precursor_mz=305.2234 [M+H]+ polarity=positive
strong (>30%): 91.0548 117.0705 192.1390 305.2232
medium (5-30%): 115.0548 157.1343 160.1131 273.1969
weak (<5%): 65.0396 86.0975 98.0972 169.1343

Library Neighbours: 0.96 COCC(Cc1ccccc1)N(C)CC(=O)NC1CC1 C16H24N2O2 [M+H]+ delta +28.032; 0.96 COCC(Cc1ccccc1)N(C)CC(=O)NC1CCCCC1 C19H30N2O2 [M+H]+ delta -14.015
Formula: C18H28N2O2
Fragments: 192.1390 C12H18NO+; 117.0705 C9H9+; 91.0548 C7H7+
Groups: amide, methoxy, tertiary amine, benzene ring
Smiles: COCC(Cc1ccccc1)N(C)CC(=O)NC1CCCC1
Instrument: Bruker timsTOF Pro 2
Collision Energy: 20/40/60 eV combined
